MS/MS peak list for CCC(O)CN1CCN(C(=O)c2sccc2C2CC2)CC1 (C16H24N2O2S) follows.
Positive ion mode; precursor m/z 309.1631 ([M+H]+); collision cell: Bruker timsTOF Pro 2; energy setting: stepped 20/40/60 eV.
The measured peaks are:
77.039/100|79.054/190 "C6H7+"|97.011/33 "C5H5S+"|123.027/1000 "C7H7S+"|125.026/61
135.027/22 "C8H7S+"|141.139/83 "C8H17N2+"|151.022/368 "C8H7OS+"|153.038/123 "C8H9OS+"|155.119/54 "C8H15N2O+"
156.126/42 "C8H16N2O+"|309.164/447 "C16H25N2O2S+"
